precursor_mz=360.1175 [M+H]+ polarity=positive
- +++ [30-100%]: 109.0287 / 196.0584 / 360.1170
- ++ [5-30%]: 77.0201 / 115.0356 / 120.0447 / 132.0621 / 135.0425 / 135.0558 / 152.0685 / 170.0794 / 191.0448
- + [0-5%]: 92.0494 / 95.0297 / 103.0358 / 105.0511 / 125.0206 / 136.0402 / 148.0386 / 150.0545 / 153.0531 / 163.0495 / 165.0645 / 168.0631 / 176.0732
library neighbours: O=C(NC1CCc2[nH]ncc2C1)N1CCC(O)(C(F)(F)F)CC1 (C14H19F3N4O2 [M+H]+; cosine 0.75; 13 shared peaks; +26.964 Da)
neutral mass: 359.1093
formula: C15H16F3N3O4
fragments: 196.0584 C7H9F3NO2+, 191.0448 C9H7N2O3+, 109.0287 C6H5O2+
smiles: Cc1occc1-c1cc(NC(=O)N2CCC(O)(C(F)(F)F)CC2)no1
instrument: Bruker timsTOF Pro 2
collision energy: stepped 20/40/60 eV
ccs: 181.1
